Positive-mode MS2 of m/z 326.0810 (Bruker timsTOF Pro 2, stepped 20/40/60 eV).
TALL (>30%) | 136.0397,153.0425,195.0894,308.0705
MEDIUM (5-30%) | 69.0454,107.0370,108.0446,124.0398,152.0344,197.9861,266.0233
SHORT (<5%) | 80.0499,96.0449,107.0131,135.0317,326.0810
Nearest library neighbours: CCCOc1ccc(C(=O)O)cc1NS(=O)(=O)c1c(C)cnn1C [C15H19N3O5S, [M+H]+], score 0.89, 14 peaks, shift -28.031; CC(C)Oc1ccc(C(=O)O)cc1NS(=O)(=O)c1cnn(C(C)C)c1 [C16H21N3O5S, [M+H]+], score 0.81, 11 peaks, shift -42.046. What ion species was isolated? [M+H]+. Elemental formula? C13H15N3O5S. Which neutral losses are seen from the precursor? H2O (water) to 308.0705. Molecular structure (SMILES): CCCOc1ccc(C(=O)O)cc1NS(=O)(=O)c1ncc[nH]1. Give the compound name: 3-(1H-imidazole-2-sulfonamido)-4-propoxybenzoic acid.
